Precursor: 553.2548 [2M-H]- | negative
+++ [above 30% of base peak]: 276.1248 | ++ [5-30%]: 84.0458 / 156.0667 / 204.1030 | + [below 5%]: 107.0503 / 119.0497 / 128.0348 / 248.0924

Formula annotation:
C15H19NO4
Assign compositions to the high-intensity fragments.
276.1248 C15H18NO4-; 248.0924 C13H14NO4-; 204.1030 C12H14NO2-; 128.0348 C5H6NO3-; 84.0458 C4H6NO-
What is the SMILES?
c1c(C)ccc(CNC(=O)C2CC2C(=O)O)c1OCC
Assigned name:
2-{[(2-ethoxy-4-methylphenyl)methyl]carbamoyl}cyclopropane-1-carboxylic acid
Which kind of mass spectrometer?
Bruker timsTOF Pro 2
CE:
stepped 20/40/60 eV
CCS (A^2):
227.6
